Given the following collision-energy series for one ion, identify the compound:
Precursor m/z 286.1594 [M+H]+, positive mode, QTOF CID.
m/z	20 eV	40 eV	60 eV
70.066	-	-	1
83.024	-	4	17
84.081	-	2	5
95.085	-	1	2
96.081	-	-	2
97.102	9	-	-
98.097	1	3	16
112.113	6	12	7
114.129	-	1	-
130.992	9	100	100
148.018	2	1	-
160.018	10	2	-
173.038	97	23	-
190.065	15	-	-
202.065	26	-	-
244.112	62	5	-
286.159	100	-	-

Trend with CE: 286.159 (C13H24N3O2S+) dominant early, 130.992 (C3H3N2O2S+) dominant late.
1. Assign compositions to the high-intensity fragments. 244.112 C10H18N3O2S+, 202.065 C7H12N3O2S+, 190.065 C6H12N3O2S+, 173.038 C6H9N2O2S+, 130.992 C3H3N2O2S+, 112.113 C7H14N+, 98.097 C6H12N+
2. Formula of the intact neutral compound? C13H23N3O2S
3. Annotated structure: CC1CCCCCN1S(=O)(=O)c1cnn(C(C)C)c1
